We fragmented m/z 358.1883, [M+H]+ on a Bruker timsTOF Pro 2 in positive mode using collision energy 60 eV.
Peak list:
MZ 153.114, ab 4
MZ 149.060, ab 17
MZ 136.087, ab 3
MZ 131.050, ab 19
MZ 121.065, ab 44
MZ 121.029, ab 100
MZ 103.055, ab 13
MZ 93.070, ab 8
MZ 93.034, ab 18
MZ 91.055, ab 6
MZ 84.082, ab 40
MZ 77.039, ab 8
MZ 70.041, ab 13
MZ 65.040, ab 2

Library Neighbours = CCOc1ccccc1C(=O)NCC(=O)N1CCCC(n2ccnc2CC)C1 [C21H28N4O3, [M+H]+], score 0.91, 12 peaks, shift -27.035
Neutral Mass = 357.1801
Candidate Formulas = C15H24FN5O4 (-0.6 ppm), C18H23N5O3 (+2.6 ppm), C13H29FN3O5P (-5.2 ppm); 43 CHNOPSFCl formulas within 10 ppm
Formula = C18H23N5O3
Smiles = CCOc1ccccc1C(=O)NCC(=O)N1CCCCC1c1nc[nH]n1
Name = 2-ethoxy-N-{2-oxo-2-[2-(1H-1,2,4-triazol-3-yl)piperidin-1-yl]ethyl}benzamide
